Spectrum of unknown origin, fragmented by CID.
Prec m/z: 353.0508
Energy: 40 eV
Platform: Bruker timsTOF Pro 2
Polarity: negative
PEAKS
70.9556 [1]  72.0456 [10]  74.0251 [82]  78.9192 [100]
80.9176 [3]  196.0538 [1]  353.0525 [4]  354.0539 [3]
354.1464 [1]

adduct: [M-H]-
neutral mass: 354.0579
precursor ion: C15H18BrN2O3-
formula: C15H19BrN2O3
rdbe: 7
smiles: Cc1cc(C2CCCN2CC(=O)NCC(=O)O)ccc1Br
